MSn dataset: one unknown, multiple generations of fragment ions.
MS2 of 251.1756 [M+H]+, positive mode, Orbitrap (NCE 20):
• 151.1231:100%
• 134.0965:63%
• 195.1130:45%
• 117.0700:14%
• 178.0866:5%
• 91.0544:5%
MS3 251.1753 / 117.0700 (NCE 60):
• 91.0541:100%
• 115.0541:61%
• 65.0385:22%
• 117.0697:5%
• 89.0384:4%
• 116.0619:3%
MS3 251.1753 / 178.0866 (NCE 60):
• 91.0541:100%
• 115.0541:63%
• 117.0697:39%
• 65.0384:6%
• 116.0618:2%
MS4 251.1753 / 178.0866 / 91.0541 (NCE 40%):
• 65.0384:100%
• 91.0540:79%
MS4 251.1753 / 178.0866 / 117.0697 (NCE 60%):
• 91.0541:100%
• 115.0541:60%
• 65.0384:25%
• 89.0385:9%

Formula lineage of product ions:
C14H23N2O2+, minus C5H14N2O2 gives C9H9+
C14H23N2O2+, minus C4H11N gives C10H12NO2+, minus C3H5NO2 gives C7H7+
C14H23N2O2+, minus C4H11N gives C10H12NO2+, minus CH3NO2 gives C9H9+
1. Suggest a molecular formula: C14H22N2O2
2. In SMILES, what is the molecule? CC(C)(C)OC(=O)NC(CN)Cc1ccccc1
